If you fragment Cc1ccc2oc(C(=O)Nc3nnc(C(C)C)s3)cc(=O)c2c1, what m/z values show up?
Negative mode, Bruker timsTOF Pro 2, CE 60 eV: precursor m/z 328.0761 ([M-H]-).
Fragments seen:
159.0453 (999, C10H7O2-), 115.0550 (110, C9H7-), 158.0374 (67), 227.0461 (56), 91.0549 (29), 131.0506 (25, C9H7O-)
Ion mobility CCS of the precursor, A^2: 184.2
